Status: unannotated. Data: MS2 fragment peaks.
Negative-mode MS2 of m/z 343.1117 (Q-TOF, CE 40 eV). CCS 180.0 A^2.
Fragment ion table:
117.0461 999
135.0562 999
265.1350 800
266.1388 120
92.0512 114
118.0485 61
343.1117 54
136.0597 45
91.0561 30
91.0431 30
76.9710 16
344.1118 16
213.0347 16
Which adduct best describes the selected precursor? [M-H]-
Neutral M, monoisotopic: 344.1195
Which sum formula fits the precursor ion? C18H19N2O3S-
Q: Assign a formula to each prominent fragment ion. 265.1350 C17H17N2O-, 135.0562 C7H7N2O-, 117.0461 C7H5N2-, 92.0512 C6H6N-, 91.0561 C7H7-
Label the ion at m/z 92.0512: C6H6N-
Assign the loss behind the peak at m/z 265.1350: CH2O2S
What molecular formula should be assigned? C18H20N2O3S
Index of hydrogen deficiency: 10
Groups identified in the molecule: amide; aniline nitrogen; sulfonamide; benzene ring
Exam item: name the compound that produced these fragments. 2-methanesulfonamido-N-(1,2,3,4-tetrahydronaphthalen-1-yl)benzamide
Structure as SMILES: CS(=O)(=O)Nc1ccccc1C(=O)NC1CCCc2ccccc21
